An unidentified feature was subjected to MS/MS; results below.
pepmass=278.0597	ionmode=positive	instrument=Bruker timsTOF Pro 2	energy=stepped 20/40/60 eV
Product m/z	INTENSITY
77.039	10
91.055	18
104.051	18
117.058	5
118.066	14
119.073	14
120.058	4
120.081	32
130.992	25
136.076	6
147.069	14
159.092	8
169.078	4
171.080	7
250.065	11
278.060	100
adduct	[M+H-CH3OH]+
neutral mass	309.0783
precursor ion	C12H12N3O3S+
fragments	250.065 C11H12N3O2S+; 147.069 C9H9NO+; 136.076 C8H10NO+; 130.992 C3H3N2O2S+; 120.081 C8H10N+; 119.073 C8H9N+; 118.066 C8H8N+; 77.039 C6H5+
neutral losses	CO (carbon monoxide) to 250.065
diagnostic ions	77.039 = phenyl
formula	C13H15N3O4S
rdbe	8
groups	ester, methoxy, aniline nitrogen, sulfonamide, benzene ring, pyrazole
smiles	COC(=O)c1cc(NS(=O)(=O)c2cn[nH]c2)cc(C)c1C
name	methyl 2,3-dimethyl-5-(1H-pyrazole-4-sulfonamido)benzoate
